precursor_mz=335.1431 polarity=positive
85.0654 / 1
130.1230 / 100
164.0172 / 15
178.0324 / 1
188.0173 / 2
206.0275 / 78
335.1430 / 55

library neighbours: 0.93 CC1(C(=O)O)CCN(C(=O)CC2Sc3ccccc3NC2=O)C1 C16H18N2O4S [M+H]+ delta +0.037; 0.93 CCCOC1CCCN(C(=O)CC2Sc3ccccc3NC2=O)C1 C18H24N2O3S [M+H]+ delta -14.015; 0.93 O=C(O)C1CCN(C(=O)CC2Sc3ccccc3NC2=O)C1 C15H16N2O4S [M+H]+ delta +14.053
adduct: [M+H]+
neutral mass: 334.1351
formula: C17H22N2O3S
smiles: CCN(CC1CCCO1)C(=O)CC1Sc2ccccc2NC1=O
instrument: Bruker timsTOF Pro 2
collision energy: 20 eV
ccs: 174.4
